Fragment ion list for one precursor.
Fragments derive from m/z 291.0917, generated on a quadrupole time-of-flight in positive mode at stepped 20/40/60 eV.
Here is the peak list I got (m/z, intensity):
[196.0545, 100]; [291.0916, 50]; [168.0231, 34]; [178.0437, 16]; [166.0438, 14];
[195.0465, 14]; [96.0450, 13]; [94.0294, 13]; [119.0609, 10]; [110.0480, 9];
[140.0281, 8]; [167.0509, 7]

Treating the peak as [M+H]+ leaves a neutral of 291.0917 - 1.0073 = 290.0844 Da.
Formula: C13H14N4O2S, +2.3 ppm, RDBE 9 (one of 47 candidates at 10 ppm).
Which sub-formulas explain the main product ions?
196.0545 C8H10N3OS+, loss of C5H5NO
178.0437 C8H8N3S+, loss of C5H7NO2
168.0231 C6H6N3OS+, loss of C7H9NO
166.0438 C7H8N3S+, loss of C6H7NO2
96.0450 C5H6NO+, loss of C8H9N3OS
Which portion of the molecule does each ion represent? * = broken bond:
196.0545 *Sc1nnc(-c2ccco2)n1CC
168.0231 *Sc1nnc(-c2ccco2)n1*
96.0450 *Cc1conc1C
Formula C13H14N4O2S - structure n1nc(SCc2conc2C)n(CC)c1-c1ccco1.
